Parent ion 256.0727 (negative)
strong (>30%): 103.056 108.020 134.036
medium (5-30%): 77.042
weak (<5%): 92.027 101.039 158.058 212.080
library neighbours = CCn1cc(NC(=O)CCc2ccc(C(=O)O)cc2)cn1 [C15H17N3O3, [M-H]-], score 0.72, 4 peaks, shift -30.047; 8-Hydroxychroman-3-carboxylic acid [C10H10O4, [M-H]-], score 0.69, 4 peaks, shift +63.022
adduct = [M-H]-
formula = C13H11N3O3
fragments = 134.036 C6H4N3O-, 108.020 C4H2N3O-, 103.056 C8H7-, 92.027 C4H2N3-
smiles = O=C1OC(C(=O)Nc2cn[nH]c2)Cc2ccccc21
instrument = Bruker timsTOF Pro 2
collision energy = 40 eV
ccs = 157.8
